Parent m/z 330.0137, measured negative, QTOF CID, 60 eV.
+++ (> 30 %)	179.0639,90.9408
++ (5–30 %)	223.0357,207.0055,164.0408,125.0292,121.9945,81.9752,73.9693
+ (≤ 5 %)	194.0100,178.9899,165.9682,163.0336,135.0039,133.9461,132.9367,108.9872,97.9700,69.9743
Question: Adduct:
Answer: [M-H]-
Question: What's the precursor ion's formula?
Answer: C12H13ClN3O2S2-
Question: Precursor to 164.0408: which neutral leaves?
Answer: C4H5ClNO2S
Question: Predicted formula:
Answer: C12H14ClN3O2S2
Question: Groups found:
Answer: amide, phenol, thiazole, aryl chloride
Question: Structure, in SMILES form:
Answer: CC(C)(C)c1csc(CNC(=O)c2snc(O)c2Cl)n1
